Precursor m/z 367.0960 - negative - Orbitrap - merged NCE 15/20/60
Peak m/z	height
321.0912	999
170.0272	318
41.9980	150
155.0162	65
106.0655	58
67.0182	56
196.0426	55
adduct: [M+HCOO]-
neutral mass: 322.0987
formula: C15H18N2O4S
fragments: 321.0912 C15H17N2O4S-, 196.0426 C9H10NO2S-, 170.0272 C7H8NO2S-, 155.0162 C7H7O2S-, 106.0655 C7H8N-, 67.0182 C4H3O-, 41.9980 CNO-
name: N-(3-{[(4-methylphenyl)sulfonyl]amino}propyl)-2-furamide
smiles: Cc1ccc(S(=O)(=O)NCCCNC(=O)c2ccco2)cc1
